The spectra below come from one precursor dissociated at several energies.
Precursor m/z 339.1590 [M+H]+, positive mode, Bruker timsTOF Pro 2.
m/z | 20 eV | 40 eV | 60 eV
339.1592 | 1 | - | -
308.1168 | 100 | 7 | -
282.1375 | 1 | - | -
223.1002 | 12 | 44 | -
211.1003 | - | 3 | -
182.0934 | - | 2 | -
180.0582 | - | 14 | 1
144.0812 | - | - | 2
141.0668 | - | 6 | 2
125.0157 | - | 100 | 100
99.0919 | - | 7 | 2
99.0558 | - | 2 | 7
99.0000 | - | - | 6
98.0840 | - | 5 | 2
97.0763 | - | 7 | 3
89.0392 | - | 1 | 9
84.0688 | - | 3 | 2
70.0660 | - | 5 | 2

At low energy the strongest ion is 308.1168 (C15H19ClN3O2+), but at high energy 125.0157 (C7H6Cl+) outgrows it.
Molecular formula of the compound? C16H23ClN4O2. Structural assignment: CNC(=O)NC(=O)CCN1CCN(Cc2ccccc2Cl)CC1.
